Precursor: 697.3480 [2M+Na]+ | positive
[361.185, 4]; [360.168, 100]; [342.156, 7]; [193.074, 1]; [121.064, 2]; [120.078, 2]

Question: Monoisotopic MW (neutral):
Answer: 337.1790
Question: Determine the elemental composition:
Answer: C20H23N3O2
Question: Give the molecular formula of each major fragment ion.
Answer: 360.168 C20H23N3NaO2+
Question: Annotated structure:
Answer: CC(=O)NC1(C(=O)Nc2ccc(-c3ccccc3)cn2)CCCCC1
Question: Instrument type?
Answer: Bruker timsTOF Pro 2
Question: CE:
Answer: 60 eV
Question: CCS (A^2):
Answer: 268.9
